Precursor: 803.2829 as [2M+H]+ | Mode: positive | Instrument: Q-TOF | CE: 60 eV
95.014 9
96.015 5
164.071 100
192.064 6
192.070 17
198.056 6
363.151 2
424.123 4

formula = C23H19N3O4
fragments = 198.056 C12H8NO2+; 164.071 C9H10NO2+; 95.014 C5H3O2+
smiles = O=C(Nc1ccc(-c2nc3ccccc3o2)cc1)C1CCCN1C(=O)c1ccco1
